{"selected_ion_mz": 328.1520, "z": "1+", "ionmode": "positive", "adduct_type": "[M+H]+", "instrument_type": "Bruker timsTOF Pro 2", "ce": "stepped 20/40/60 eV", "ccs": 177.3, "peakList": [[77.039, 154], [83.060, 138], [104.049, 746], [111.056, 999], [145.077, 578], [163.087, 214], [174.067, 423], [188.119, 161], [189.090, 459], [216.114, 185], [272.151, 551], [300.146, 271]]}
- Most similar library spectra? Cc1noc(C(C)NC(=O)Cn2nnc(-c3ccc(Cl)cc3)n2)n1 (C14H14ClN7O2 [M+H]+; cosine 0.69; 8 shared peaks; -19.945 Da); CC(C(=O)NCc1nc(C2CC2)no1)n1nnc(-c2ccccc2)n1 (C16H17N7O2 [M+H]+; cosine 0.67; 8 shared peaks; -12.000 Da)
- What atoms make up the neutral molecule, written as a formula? C15H17N7O2
- Fragment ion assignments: 111.056 C5H7N2O+; 83.060 C4H7N2+; 77.039 C6H5+
- Any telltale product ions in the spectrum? 77.039 = phenyl
- Give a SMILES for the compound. Cc1noc(C(C)NC(=O)C(C)n2nnc(-c3ccccc3)n2)n1
